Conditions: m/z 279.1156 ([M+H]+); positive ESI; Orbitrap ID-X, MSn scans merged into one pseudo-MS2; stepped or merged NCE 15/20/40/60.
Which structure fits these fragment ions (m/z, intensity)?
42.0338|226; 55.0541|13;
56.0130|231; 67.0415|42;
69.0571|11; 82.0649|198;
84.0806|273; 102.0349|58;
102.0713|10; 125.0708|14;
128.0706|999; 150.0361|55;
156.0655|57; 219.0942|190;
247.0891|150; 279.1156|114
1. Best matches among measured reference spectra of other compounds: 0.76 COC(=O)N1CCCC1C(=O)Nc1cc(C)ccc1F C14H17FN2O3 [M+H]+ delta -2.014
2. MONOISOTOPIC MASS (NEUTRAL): 278.1078
3. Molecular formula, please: C11H16F2N2O4
4. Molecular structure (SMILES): COC(=O)N1CCCC1C(=O)N1CC(OC(F)F)C1
